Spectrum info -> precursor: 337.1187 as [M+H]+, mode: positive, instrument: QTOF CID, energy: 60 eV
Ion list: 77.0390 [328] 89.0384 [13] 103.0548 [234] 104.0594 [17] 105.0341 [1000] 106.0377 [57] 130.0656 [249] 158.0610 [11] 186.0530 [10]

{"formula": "C19H16N2O4", "groups": "ester; amide; benzene ring", "smiles": "Cc1nc(C(=O)OCC(=O)Nc2ccccc2)c(-c2ccccc2)o1"}
